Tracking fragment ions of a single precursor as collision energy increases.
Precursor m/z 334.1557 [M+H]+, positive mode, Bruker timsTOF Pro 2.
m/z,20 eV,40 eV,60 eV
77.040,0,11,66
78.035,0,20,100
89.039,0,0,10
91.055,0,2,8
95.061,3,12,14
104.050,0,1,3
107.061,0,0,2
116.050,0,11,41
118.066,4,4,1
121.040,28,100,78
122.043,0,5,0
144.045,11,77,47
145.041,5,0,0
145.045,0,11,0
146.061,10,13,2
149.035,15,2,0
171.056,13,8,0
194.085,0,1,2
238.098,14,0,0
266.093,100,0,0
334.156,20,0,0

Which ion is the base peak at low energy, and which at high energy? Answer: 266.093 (C15H12N3O2+) and 78.035 (C5H4N+), respectively.
FORMULA: C20H19N3O2
SMILES: C1CCC(N(C(=O)c2cc(-c3ccccc3)no2)c2ccccn2)C1
